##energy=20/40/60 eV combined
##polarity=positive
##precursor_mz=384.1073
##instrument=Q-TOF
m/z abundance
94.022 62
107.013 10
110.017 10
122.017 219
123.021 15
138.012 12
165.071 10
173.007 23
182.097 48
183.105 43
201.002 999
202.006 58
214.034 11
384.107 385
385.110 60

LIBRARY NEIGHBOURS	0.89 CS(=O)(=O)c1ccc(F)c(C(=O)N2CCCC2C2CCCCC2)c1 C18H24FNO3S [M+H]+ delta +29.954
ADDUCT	[M+H]+
CANDIDATE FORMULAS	C12H20F2N5O3PS (+2.0 ppm), C21H18FNO3S (+2.3 ppm), C19H15F2N5S (-4.2 ppm), C10H24ClF2N5O2S2 (-7.3 ppm), C12H22ClN5O5S (-7.8 ppm); 136 CHNOPSFCl formulas within 10 ppm
FORMULA	C21H18FNO3S
SMILES	CN(C(=O)c1cc(S(C)(=O)=O)ccc1F)c1ccccc1-c1ccccc1
